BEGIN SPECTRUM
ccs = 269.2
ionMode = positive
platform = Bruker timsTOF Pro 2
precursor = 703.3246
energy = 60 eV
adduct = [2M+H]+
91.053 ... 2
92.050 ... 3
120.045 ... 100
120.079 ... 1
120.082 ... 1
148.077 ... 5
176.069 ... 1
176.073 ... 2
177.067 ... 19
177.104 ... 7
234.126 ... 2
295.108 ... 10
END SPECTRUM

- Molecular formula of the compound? C20H21N3O3
- Which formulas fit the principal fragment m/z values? 295.108 C17H15N2O3+, 177.104 C10H13N2O+, 177.067 C9H9N2O2+, 148.077 C9H10NO+, 120.045 C7H6NO+
- Canonical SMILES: O=C(Cc1ccccc1)NCC(=O)Nc1ccc(C(=O)NC2CC2)cc1
